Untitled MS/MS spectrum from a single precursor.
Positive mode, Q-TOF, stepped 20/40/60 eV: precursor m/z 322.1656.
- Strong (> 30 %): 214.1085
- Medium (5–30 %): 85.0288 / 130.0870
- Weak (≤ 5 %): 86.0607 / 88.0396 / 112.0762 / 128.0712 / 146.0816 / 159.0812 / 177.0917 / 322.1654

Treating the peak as [M+H]+ leaves a neutral of 322.1656 - 1.0073 = 321.1583 Da.
10 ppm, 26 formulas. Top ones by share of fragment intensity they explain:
C10H23N7O3S 0.0 ppm, 96%
C17H23NO5 +2.2 ppm, 100%
C10H20FN7O4 +7.0 ppm, 100%
Parsimony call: C17H23NO5 (+2.2 ppm, RDBE 7) beats C10H20FN7O4, which covers the fragments equally but needs more heteroatom kinds.
Interpreting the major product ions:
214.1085 C10H16NO4+, loss of C7H8O
177.0917 C11H13O2+, loss of C6H11NO3
130.0870 C6H12NO2+, loss of C11H12O3
85.0288 C4H5O2+, loss of C13H19NO3
Q: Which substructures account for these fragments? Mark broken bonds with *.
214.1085 *CCCC(=O)N1CCOC(CC(=O)O)C1
177.0917 *C(=O)CCCOc1cccc(C)c1
We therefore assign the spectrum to C1COC(CC(=O)O)CN1C(=O)CCCOc1cccc(C)c1, a compound of formula C17H23NO5.
